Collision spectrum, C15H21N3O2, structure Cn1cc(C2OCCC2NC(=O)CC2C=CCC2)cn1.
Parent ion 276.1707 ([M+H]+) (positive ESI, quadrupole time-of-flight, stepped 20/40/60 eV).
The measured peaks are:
67.0544  11 <C5H7+>; 86.0601  10 <C4H8NO+>; 95.0608  9 <C5H7N2+>; 109.0766  8 <C6H9N2+>; 121.0765  5 <C7H9N2+>
133.0766  5 <C8H9N2+>; 138.1032  11 <C7H12N3+>; 150.1032  21 <C8H12N3+>; 151.0874  7 <C8H11N2O+>; 168.1138  100 <C8H14N3O+>
194.1181  11 <C11H16NO2+>; 276.1710  9 <C15H22N3O2+>
Collision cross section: 171.3
